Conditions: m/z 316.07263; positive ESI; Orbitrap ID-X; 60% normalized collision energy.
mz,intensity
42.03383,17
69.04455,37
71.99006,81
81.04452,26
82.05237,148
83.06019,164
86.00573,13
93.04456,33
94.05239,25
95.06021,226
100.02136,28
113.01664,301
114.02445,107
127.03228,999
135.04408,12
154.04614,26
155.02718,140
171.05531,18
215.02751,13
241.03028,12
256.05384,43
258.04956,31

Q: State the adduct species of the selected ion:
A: [M+H]+
Q: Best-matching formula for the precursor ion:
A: C13H13F3N3OS+
Q: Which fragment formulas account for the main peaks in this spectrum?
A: 127.03228 C5H7N2S+, 113.01664 C4H5N2S+, 83.06019 C4H7N2+
Q: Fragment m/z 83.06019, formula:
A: C4H7N2+
Q: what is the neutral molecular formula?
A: C13H12F3N3OS
Q: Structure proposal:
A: Cn1ccnc1SCC(=O)Nc1ccccc1C(F)(F)F
